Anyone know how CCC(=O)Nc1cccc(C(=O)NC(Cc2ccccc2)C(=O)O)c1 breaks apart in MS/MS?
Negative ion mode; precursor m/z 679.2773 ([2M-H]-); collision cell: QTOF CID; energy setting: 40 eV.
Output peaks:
191.083:4[C10H11N2O2-] 203.083:4[C11H11N2O2-] 239.120:5[C15H15N2O-] 295.146:30[C18H19N2O2-] 339.135:100[C19H19N2O4-]
Ion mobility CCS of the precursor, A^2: 252.1
